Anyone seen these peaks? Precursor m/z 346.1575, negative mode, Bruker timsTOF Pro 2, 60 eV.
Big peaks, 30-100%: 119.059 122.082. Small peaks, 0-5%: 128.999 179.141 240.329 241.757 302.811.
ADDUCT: [M-H]-
NEUTRAL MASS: 347.1645
CANDIDATE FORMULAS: C18H22FN3O3 (+0.7 ppm), C10H21N9O5 (-5.2 ppm), C26H21N (-7.6 ppm); 49 CHNOPSFCl formulas within 10 ppm
FORMULA: C18H22FN3O3
FRAGMENTS: 119.059 C7H7N2-
SMILES: COc1ccc(F)cc1C(C)NC(=O)c1c[nH]nc1C1CCOCC1
